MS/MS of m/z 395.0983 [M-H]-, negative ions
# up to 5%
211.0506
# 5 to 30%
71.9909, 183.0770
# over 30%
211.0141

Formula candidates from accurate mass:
C14H16F4N4O5 (-0.3 ppm), C10H15F3N10O2S (+0.9 ppm), C17H18F2N4O3S (-3.0 ppm); 93 CHNOPSFCl formulas within 5 ppm
From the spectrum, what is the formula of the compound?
C17H18F2N4O3S
Which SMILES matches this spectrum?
O=C(CN1CC(OC)CC1C(N)=O)Nc1nc(-c2ccc(F)c(F)c2)cs1
MS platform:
Orbitrap ID-X
Energy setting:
NCE 30%
